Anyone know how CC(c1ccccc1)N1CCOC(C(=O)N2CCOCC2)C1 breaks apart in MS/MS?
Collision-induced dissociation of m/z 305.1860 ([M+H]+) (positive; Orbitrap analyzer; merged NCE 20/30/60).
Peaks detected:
abundant:
86.0596 [C4H8NO+],105.0695 [C8H9+],201.1234 [C9H17N2O3+],305.1861 [C17H25N2O3+]
less abundant:
79.0538 [C6H7+],88.0753 [C4H10NO+],91.0539 [C7H7+],100.0753 [C5H10NO+]
low abundance:
56.0491 [C3H6N+],58.0648 [C3H8N+],103.0537 [C8H7+],172.0964 [C8H14NO3+]
